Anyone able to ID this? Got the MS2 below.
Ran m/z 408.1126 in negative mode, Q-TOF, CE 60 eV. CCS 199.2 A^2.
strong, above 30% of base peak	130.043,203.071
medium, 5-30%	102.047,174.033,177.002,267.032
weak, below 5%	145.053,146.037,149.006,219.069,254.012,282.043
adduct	[M-H]-
formula	C19H23NO7S
groups	carboxylic acid, ester, sulfonamide, benzene ring, furan
smiles	CCOC(=O)c1oc2ccc(S(=O)(=O)N3CCCCCC3C(=O)O)cc2c1C
